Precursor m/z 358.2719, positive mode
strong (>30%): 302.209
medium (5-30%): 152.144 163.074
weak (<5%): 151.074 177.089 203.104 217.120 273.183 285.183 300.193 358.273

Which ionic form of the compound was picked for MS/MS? [M+H]+
Formula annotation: C19H31N7
Parent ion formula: C19H32N7+
Product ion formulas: 302.209 C15H24N7+; 163.074 C6H7N6+; 152.144 C10H18N+
Losses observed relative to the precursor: C4H8 (butene) to 302.209
Translate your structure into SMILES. CC(C)(C)n1ncc2c(N)nc(N3CCCC(C4CCCNC4)C3)nc21
MS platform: Bruker timsTOF Pro 2
Energy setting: 40 eV
Collision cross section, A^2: 189.5
